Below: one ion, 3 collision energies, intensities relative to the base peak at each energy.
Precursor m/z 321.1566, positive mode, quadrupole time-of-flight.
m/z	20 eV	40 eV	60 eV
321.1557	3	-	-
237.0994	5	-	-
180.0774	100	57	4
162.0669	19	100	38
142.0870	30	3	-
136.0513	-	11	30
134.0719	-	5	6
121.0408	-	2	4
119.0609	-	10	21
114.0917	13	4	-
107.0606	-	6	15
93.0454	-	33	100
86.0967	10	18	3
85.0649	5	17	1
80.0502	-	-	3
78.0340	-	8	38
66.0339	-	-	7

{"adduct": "[M+H]+", "fragments": "180.0774 C8H10N3O2+, 162.0669 C8H8N3O+, 142.0870 C7H12NO2+, 136.0513 C6H6N3O+, 114.0917 C6H12NO+, 86.0967 C5H12N+, 85.0649 C5H9O+, 78.0340 C5H4N+", "formula": "C15H20N4O4", "smiles": "CCC(C)C(=O)NCC(=O)OCCn1nc2ccccn2c1=O"}
